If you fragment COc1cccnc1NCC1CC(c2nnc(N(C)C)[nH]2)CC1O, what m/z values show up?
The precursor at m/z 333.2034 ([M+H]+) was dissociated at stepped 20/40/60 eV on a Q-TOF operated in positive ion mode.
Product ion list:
78.034 4 C5H4N+
94.066 2 C6H8N+
95.037 2 C3H3N4+
107.061 4 C6H7N2+
110.048 4
121.076 3 C7H9N2+
125.071 7 C6H9N2O+
125.083 3 C5H9N4+
137.071 36 C7H9N2O+
161.082 6 C8H9N4+
163.098 28 C8H11N4+
175.098 19 C9H11N4+
176.105 12
179.130 8 C9H15N4+
189.114 2 C10H13N4+
191.130 100 C10H15N4+
315.193 46 C16H23N6O+
333.204 82 C16H25N6O2+
